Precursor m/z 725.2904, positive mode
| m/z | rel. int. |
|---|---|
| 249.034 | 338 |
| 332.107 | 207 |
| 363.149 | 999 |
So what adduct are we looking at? [2M+H]+. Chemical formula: C17H22N4O3S. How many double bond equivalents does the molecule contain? 9. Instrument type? Bruker timsTOF Pro 2. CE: stepped 20/40/60 eV. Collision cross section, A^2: 247.8.
